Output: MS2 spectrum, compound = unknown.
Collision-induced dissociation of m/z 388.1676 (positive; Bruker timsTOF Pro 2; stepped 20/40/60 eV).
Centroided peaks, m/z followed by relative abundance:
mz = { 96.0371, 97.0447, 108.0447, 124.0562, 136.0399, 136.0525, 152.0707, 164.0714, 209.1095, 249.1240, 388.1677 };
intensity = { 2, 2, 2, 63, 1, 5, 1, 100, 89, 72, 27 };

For [M+H]+ the neutral molecule weighs 388.1676 - 1.0073 = 387.1603.
Accurate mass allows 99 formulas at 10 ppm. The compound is C20H22FN3O4 (+2.3 ppm, 11 rings plus double bonds).
Reading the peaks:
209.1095 C11H14FN2O+, loss of C9H9NO3
124.0562 C7H7FN+, loss of C13H16N2O4
Our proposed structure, CCN(CC(=O)Nc1ccc(F)cc1)CC(=O)Nc1ccc2c(c1)OCCO2, matches the formula C20H22FN3O4.
